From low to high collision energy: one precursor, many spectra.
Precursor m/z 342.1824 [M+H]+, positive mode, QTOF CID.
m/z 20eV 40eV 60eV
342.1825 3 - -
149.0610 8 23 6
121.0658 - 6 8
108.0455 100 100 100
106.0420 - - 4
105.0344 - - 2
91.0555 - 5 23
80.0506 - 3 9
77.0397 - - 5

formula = C19H23N3O3
smiles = COc1cc(C(=O)N2CCN(C(=O)c3ccn(C)c3)CC2)ccc1C
